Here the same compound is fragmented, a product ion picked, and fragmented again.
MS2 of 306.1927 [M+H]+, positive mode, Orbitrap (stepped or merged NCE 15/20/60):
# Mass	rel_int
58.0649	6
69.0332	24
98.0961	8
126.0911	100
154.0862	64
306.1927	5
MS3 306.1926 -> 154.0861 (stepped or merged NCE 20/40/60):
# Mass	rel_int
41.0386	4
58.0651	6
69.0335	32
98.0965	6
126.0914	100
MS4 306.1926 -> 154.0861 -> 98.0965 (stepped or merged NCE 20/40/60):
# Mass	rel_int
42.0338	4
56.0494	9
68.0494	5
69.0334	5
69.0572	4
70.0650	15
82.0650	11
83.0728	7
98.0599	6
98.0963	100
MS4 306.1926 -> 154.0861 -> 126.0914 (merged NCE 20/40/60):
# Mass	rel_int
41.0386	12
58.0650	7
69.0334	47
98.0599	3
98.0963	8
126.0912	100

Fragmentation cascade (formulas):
C15H24N5O2+ -(C7H12N4)-> C8H12NO2+ -(C2O2)-> C6H12N+
C15H24N5O2+ -(C7H12N4)-> C8H12NO2+ -(CO)-> C7H12NO+
formula	C15H23N5O2
smiles	O=C1CCCN1C(CC)C(=O)N1CC(n2nc(C)nc2C)C1
